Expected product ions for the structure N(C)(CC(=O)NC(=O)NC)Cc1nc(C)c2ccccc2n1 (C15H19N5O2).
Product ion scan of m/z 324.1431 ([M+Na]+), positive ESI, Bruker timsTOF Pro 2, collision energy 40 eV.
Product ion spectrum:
m/z:
201.1181, 200.1190, 159.0899, 157.0776, 140.1068, 116.0516
Relative intensity:
5, 100, 6, 23, 2, 7
label:
-, C12H14N3+, -, C10H9N2+, -, -
CCS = 181.5
